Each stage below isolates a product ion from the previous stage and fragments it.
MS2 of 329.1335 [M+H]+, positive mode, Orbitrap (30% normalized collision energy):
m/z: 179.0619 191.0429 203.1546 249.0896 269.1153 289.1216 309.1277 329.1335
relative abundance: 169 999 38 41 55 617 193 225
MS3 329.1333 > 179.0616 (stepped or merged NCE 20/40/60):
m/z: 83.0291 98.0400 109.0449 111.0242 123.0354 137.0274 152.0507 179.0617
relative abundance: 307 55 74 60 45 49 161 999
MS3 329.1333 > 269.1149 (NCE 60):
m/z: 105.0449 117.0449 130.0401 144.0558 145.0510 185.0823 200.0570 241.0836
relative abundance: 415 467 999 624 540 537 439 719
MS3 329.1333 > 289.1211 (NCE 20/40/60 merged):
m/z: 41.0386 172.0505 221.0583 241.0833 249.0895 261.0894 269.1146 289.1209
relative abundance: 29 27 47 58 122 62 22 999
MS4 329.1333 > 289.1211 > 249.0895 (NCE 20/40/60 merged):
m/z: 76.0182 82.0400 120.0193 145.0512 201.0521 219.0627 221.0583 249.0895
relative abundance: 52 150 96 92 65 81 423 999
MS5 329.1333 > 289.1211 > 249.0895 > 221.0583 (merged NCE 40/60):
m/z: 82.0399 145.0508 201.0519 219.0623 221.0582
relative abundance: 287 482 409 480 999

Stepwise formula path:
C13H16F3N6O+ -(F3H3)-> C13H13N6O+
C13H16F3N6O+ -(F2H2)-> C13H14FN6O+ -(C3H4)-> C10H10FN6O+ -(C2H4)-> C8H6FN6O+
- What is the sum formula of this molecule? C13H15F3N6O
- Can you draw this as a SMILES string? CCn1cc(C(=O)Nc2nnc(C)n2C2CC2)c(C(F)(F)F)n1
- Proposed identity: N-(4-cyclopropyl-5-methyl-4H-1,2,4-triazol-3-yl)-1-ethyl-3-(trifluoromethyl)-1H-pyrazole-4-carboxamide
